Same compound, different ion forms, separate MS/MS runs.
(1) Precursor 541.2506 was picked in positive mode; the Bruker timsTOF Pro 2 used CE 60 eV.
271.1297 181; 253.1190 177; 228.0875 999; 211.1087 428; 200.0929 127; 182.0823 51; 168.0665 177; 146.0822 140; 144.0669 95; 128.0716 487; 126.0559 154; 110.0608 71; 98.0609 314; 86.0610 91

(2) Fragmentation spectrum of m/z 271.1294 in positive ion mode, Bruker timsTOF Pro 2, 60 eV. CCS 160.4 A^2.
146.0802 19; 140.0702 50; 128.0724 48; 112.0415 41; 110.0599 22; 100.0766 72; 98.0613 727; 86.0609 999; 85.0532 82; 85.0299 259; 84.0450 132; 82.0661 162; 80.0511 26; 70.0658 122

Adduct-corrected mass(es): 270.1217 from 541.2506 as [2M+H]+; 270.1221 from 271.1294 as [M+H]+.
1. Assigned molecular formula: C12H18N2O5
2. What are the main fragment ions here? from the [M+H]+ precursor, 98.0613 C5H8NO+; 86.0609 C4H8NO+; 85.0299 C4H5O2+; 84.0450 C4H6NO+; 82.0661 C5H8N+
3. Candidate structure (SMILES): CN1CC(C(=O)N2CCOC(CC(=O)O)C2)CC1=O
